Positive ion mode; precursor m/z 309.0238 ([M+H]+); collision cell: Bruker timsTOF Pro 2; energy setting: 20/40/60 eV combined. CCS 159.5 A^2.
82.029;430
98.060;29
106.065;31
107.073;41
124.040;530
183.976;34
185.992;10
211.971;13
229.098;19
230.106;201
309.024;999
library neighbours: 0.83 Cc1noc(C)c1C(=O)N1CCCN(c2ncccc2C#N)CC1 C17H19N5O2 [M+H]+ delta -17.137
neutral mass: 308.0160
formula: C13H13BrN2O2
rdbe: 8
groups: amide; benzene ring; aryl bromide
smiles: c1(C)noc(C)c1C(=O)Nc1ccc(C)cc1Br
